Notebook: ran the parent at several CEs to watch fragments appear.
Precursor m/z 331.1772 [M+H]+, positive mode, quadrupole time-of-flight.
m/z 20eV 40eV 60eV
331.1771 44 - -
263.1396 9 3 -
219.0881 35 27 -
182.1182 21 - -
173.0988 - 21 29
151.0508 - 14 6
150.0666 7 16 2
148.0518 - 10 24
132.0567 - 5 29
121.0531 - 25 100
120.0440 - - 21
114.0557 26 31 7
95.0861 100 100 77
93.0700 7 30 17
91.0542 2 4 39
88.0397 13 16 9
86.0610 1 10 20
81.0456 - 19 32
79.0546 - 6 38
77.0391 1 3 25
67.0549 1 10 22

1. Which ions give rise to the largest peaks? 219.0881 C10H11N4O2+; 182.1182 C10H16NO2+; 151.0508 C7H7N2O2+; 150.0666 C7H8N3O+; 148.0518 C7H6N3O+; 132.0567 C7H6N3+; 120.0440 C7H6NO+; 114.0557 C5H8NO2+
2. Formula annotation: C17H22N4O3
3. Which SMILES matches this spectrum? c1ccn(Cc2cc(C(=O)N3CCOCC3CC3CCC3)no2)n1
